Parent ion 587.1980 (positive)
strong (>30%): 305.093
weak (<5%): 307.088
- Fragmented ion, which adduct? [2M+Na]+
- From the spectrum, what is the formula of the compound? C13H18N2O3S
- Fragmentation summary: 305.093 C13H18N2NaO3S+
- MS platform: Bruker timsTOF Pro 2
- Which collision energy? 20 eV
- Collision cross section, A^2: 232.7
